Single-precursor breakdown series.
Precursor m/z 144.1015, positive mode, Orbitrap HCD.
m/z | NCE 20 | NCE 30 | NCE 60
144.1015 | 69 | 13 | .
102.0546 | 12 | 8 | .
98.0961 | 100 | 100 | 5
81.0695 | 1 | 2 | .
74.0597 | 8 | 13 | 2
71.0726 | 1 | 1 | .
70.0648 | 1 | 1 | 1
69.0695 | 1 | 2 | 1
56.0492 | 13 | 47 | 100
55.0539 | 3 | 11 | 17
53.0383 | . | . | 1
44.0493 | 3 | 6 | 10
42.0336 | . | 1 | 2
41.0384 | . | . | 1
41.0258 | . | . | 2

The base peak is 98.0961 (C6H12N+) when the collision energy is low and 56.0492 (C3H6N+) when it is high.
Question: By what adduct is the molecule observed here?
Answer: [M+H]+
Question: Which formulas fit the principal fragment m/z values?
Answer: 102.0546 C4H8NO2+; 98.0961 C6H12N+; 74.0597 C3H8NO+; 56.0492 C3H6N+; 55.0539 C4H7+
Question: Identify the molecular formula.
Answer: C7H13NO2
Question: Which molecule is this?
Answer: 2-(3-methylazetidin-1-yl)propanoic acid
Question: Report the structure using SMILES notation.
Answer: CC1CN(C(C)C(=O)O)C1
